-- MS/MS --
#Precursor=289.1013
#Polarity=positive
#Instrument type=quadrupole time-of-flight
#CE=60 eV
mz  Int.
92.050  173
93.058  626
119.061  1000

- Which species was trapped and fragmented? [M+H]+
- Give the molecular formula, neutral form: C15H16N2O2S
- Known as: 1-(4-ethylbenzenesulfonyl)-1H,2H,3H-pyrrolo[3,2-c]pyridine
- Inferred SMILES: CCc1ccc(S(=O)(=O)N2CCc3cnccc32)cc1
